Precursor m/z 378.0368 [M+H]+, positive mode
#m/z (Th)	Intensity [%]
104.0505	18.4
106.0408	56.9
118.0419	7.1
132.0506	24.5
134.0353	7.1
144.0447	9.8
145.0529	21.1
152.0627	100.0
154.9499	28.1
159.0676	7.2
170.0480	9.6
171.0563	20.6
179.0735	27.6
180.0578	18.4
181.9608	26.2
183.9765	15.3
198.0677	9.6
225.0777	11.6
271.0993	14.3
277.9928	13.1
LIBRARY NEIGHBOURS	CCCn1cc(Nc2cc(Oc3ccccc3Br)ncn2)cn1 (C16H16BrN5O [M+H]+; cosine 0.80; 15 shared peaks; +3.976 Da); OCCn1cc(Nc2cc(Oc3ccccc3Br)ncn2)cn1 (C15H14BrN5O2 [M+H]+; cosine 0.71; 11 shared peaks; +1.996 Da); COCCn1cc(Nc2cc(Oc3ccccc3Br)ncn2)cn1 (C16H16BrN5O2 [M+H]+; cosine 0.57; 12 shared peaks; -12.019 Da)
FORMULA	C15H13BrFN5O
FRAGMENTS	171.0563 C10H7N2O+
GROUPS	benzene ring, pyrazole, pyrimidine, aryl bromide
SMILES	FCCn1cc(Nc2cc(Oc3ccccc3Br)ncn2)cn1
INSTRUMENT	Bruker timsTOF Pro 2
COLLISION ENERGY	60 eV
CCS	171.5
